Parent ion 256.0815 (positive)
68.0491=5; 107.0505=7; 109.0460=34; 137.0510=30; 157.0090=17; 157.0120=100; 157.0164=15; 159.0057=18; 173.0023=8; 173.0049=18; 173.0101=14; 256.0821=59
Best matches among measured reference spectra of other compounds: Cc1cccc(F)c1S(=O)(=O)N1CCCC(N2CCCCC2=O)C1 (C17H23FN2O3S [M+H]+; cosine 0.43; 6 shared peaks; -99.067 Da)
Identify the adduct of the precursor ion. [M+H-H2O]+
What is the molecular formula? C12H16FNO3S
Precursor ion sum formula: C12H15FNO2S+
What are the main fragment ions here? 157.0120 C7H6FOS+, 137.0510 C4H11NO2S+, 109.0460 C7H6F+
What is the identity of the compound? N-cyclopropyl-4-fluoro-N-(2-hydroxyethyl)-3-methylbenzene-1-sulfonamide
In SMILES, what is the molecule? Cc1cc(S(=O)(=O)N(CCO)C2CC2)ccc1F
Instrument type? Bruker timsTOF Pro 2
CE: 20 eV
Collision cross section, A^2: 149.0
